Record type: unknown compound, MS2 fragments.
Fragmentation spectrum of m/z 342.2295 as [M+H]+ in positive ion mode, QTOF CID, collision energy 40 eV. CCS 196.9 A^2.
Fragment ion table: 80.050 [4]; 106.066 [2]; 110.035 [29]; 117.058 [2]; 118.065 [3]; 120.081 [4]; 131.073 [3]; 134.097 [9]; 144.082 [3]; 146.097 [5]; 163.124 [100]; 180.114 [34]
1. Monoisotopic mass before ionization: 341.2216
2. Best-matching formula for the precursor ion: C19H28N5O+
3. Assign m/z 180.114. C9H14N3O+
4. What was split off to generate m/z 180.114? C10H14N2
5. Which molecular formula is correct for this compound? C19H27N5O
6. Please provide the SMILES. c1cnccc1C1CCN(C(=O)Nc2ccn(CCC(C)C)n2)CC1
7. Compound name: N-[1-(3-methylbutyl)-1H-pyrazol-3-yl]-4-(pyridin-4-yl)piperidine-1-carboxamide
